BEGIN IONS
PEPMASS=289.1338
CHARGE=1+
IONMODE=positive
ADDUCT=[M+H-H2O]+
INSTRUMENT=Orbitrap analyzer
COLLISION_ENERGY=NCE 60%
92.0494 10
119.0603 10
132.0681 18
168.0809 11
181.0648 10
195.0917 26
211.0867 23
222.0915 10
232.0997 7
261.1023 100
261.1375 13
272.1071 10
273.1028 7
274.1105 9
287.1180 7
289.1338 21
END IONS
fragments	261.1375 C18H17N2+, 261.1023 C17H13N2O+, 211.0867 C13H11N2O+, 195.0917 C13H11N2+, 132.0681 C8H8N2+
formula	C19H18N2O2
rdbe	12
groups	ketone, aniline nitrogen, benzene ring
smiles	Nc1ccccc1NC1=C2C(=O)c3ccccc3OC2CCC1
